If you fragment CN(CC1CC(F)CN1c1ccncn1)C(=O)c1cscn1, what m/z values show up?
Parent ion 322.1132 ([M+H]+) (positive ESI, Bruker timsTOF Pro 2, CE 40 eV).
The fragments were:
[160.087, 1.000] / [111.985, 0.782] / [180.094, 0.770] / [125.017, 0.213] / [207.058, 0.139] / [82.066, 0.108] / [108.056, 0.094] / [132.056, 0.068] / [96.082, 0.043] / [134.072, 0.040] / [173.071, 0.037] / [133.076, 0.036] / [83.991, 0.029] / [81.045, 0.029] / [143.027, 0.029] / [120.056, 0.028]
